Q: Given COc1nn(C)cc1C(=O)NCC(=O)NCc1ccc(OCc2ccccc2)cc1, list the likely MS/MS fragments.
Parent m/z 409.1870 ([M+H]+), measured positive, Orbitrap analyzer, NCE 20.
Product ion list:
Ion m/z	int	ion
91.054	100	C7H7+
139.050	22	C6H7N2O2+
168.077	20	C7H10N3O2+
196.072	87	C8H10N3O3+
197.096	70	C14H13O+
